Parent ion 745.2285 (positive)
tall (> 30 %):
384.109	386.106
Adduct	[2M+Na]+
Neutral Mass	361.1193
Formula	C18H20ClN3O3
Instrument	Bruker timsTOF Pro 2
Collision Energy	40 eV
Ccs	285.9
